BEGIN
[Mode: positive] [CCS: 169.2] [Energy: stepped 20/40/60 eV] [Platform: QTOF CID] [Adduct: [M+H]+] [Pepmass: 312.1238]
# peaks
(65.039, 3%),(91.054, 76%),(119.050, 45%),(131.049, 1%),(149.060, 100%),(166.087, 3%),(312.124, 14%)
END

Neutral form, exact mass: 311.1158. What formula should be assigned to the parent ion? C18H18NO4+. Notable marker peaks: 91.054 = benzyl/tropylium. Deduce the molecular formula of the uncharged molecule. C18H17NO4. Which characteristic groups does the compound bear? amide, benzene ring. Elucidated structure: C1(C(=O)NCCc2ccc3c(c2)OCO3)Cc2ccccc2O1.
